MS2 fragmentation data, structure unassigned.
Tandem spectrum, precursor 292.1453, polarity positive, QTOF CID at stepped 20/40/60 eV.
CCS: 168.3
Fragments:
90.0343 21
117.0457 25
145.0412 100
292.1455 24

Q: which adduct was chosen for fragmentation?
[M+H]+
If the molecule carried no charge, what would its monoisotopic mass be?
291.1372
Calculated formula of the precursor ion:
C18H18N3O+
Main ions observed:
145.0412 C8H5N2O+; 117.0457 C7H5N2+
Composition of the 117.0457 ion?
C7H5N2+
Fragment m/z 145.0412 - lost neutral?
C10H13N
What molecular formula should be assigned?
C18H17N3O
How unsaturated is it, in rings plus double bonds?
12
Substructures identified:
amide, benzene ring, pyrazole
Which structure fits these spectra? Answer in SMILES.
O=C(c1cccc2cn[nH]c12)N1CC(Cc2ccccc2)C1
Proper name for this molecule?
7-(3-benzylazetidine-1-carbonyl)-1H-indazole
